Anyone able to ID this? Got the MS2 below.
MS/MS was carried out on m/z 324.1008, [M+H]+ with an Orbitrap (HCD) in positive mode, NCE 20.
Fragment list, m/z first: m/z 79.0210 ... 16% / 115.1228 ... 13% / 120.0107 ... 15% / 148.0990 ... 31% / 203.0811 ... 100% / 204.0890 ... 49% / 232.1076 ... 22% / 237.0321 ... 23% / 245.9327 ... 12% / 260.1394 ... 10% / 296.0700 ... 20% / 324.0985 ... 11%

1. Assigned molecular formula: C14H17N3O4S
2. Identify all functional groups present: imide, aniline nitrogen, sulfonamide, benzene ring
3. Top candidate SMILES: O=C1CC(c2ccc(NS(=O)(=O)N3CCC3)cc2)CC(=O)N1
